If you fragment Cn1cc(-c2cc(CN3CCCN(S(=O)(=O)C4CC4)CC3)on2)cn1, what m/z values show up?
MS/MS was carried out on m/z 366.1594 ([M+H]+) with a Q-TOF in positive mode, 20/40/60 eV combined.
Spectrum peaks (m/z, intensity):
82.066; 9% "C5H8N+" | 97.077; 3% "C5H9N2+" | 108.056; 3% "C5H6N3+" | 111.092; 17% "C6H11N2+" | 112.100; 27% "C6H12N2+" | 134.072; 3% "C7H8N3+" | 148.043; 2% "C5H10NO2S+" | 162.065; 28% "C8H8N3O+" | 174.059; 16% "C7H12NO2S+" | 217.101; 100% "C9H17N2O2S+" | 366.160; 68% "C16H24N5O3S+"
Ion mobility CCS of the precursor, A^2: 189.3
